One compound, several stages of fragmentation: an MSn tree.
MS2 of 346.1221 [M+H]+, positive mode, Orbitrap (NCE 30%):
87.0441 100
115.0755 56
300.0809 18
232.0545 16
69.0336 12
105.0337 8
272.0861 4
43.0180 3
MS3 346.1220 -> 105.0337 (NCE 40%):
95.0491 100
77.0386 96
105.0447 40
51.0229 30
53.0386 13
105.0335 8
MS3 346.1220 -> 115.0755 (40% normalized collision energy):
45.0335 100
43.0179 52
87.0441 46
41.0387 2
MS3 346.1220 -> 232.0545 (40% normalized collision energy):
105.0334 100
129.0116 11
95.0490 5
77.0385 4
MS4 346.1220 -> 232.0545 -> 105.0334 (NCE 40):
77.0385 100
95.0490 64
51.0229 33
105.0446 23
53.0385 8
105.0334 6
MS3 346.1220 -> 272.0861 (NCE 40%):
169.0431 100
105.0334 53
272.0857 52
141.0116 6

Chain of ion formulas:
C17H20N3O3S+ -(C10H15N3O2S)-> C7H5O+
C17H20N3O3S+ -(C11H9N3OS)-> C6H11O2+
C17H20N3O3S+ -(C6H10O2)-> C11H10N3OS+ -(C4H5N3S)-> C7H5O+
C17H20N3O3S+ -(C3H6O2)-> C14H14N3OS+
{"formula": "C17H19N3O3S", "smiles": "CCOC(=O)CCCSc1ccc(NC(=O)c2ccccc2)nn1"}
